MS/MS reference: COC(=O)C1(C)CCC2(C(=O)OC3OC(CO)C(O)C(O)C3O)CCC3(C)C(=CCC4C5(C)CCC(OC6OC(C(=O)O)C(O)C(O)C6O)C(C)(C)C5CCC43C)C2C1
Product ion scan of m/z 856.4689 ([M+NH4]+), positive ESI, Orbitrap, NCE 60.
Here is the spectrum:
{187.1484 (94); 185.1327 (35); 173.1328 (100); 159.1168 (47); 147.1167 (32); 145.1013 (36); 135.1169 (33); 131.0855 (38); 121.1010 (55); 119.0854 (35); 109.1011 (30); 107.0854 (44); 105.0697 (35); 95.0853 (59); 93.0697 (38); 81.0697 (30)}
